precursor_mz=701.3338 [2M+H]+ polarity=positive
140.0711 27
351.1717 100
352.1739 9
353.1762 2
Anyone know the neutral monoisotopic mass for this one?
350.1630
Which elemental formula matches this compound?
C21H22N2O3
What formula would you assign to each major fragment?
351.1717 C21H23N2O3+, 140.0711 C7H10NO2+
Inferred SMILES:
CN1CCC(C(=O)Nc2cccc(-c3ccc4c(c3)CCO4)c2)CC1=O
Instrument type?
Bruker timsTOF Pro 2
Collision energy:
40 eV
Collision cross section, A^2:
259.2
